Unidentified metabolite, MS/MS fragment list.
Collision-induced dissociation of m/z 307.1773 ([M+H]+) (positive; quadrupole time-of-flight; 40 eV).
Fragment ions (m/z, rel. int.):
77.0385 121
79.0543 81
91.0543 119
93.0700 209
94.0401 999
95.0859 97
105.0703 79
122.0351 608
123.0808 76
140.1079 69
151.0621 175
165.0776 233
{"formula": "C15H22N4O3", "smiles": "CCOC1CC(NC(=O)c2nccnc2N)C12CCOCC2"}
